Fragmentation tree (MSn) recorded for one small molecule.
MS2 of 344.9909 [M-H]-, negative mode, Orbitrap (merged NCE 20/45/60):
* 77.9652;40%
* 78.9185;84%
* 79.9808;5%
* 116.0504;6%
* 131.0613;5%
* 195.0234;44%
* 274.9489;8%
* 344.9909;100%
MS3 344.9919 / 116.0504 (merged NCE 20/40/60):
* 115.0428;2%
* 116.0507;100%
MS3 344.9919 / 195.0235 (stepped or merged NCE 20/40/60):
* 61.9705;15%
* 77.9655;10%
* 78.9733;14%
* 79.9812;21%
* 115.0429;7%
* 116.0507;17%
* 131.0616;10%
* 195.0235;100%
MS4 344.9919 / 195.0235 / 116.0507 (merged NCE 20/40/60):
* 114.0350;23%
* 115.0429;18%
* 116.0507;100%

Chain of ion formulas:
C12H14BrN2O3S-, minus C4H7BrO gives C8H7N2O2S-
Provide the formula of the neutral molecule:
C12H15BrN2O3S
SMILES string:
CC(C)C(=O)N1CCc2cc(Br)c(S(N)(=O)=O)cc21
